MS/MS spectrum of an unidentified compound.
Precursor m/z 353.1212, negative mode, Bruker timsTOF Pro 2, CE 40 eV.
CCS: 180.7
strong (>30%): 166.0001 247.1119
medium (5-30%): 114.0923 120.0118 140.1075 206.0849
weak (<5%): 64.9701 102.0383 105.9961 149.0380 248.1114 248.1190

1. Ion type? [M+HCOO]-
2. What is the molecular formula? C12H24N2O3S2
3. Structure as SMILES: CCC(CC)C(=O)NCCS(=O)(=O)N1CCSCC1
